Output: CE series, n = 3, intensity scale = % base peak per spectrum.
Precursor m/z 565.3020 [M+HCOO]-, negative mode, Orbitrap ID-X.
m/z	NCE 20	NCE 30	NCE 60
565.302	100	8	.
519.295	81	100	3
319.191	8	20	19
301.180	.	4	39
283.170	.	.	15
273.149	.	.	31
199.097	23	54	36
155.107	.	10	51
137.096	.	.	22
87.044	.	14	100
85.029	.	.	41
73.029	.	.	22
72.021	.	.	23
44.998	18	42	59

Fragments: 519.295 C29H43O8-; 319.191 C19H27O4-; 301.180 C19H25O3-; 283.170 C19H23O2-; 273.149 C17H21O3-; 199.097 C10H15O4-; 155.107 C9H15O2-; 137.096 C9H13O-
Formula: C29H44O8
Class: Prenol lipids / Triterpenoids
Np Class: Terpenoids; Steroids; Ecdysteroids
Smiles: CC1OC(=O)C(C)C1CC(O)C(C)(O)C1CCC2(O)C3=CC(=O)C4CC(O)C(O)CC4(C)C3CCC12C
Name: Cyasterone
